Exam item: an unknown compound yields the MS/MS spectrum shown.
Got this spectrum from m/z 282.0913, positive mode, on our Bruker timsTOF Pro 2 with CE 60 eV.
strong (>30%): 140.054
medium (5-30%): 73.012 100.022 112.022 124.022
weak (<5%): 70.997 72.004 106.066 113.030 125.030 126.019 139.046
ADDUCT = [M+H]+
FORMULA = C12H15N3O3S
SMILES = COc1cc(C(=O)NC(C)(C)c2nc(C)cs2)on1
NAME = 3-methoxy-N-[2-(4-methyl-1,3-thiazol-2-yl)propan-2-yl]-1,2-oxazole-5-carboxamide
